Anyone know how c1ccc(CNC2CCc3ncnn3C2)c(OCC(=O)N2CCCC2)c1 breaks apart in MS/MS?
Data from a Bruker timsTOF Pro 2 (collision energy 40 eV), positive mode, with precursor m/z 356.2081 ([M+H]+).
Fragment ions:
high (>30%):
121.0655 [C8H9O+]	190.1232 [C12H16NO+]	112.0765 [C6H10NO+]
mid (5-30%):
84.0819 [C5H10N+]	91.0553 [C7H7+]	218.1181 [C13H16NO2+]	93.0711 [C7H9+]
low (<5%):
70.0665 [C4H8N+]	82.0664 [C5H8N+]	83.0743 [C5H9N+]
CCS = 179.8
